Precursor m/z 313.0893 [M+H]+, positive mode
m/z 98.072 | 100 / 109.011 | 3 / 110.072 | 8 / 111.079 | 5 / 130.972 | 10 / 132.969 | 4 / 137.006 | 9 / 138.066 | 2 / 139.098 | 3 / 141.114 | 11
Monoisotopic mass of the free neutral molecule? 312.0812
Candidate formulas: C13H17ClN4OS (+2.8 ppm), C15H17FO4S (-3.6 ppm), C13H16F4O2S (+4.2 ppm), C15H15ClF2N2O (-6.6 ppm), C13H14ClFN4O2 (+9.9 ppm); 64 CHNOPSFCl formulas within 10 ppm
Which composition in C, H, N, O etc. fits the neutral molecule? C13H17ClN4OS
Which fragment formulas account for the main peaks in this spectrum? 141.114 C6H13N4+; 137.006 C7H5OS+; 130.972 C5H4ClS+; 110.072 C5H8N3+; 98.072 C4H8N3+
What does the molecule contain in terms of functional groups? amide, thiophene, aryl chloride
Structural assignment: Cc1nnc(CN(C)C(=O)CCc2ccc(Cl)s2)n1C
Instrument: Bruker timsTOF Pro 2
Which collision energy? 40 eV
CCS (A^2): 160.0
